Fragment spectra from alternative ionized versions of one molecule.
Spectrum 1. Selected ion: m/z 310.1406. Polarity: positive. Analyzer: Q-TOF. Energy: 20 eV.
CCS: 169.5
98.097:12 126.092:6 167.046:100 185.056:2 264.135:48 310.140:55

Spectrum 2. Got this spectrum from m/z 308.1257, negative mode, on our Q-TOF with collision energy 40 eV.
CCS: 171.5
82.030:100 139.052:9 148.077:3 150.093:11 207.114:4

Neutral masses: 309.1333 from 310.1406 as [M+H]+, 309.1330 from 308.1257 as [M-H]-.
Question: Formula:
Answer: C14H19N3O5
Question: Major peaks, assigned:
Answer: from the [M+H]+ precursor, 264.135 C13H18N3O3+, 167.046 C7H7N2O3+, 126.092 C7H12NO+, 98.097 C6H12N+
Question: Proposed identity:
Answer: 1-(1,3-dimethyl-2,4-dioxo-1,2,3,4-tetrahydropyrimidine-5-carbonyl)-3-ethylpyrrolidine-3-carboxylic acid
Question: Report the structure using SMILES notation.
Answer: C1N(C(=O)c2cn(C)c(=O)n(C)c2=O)CCC1(CC)C(=O)O
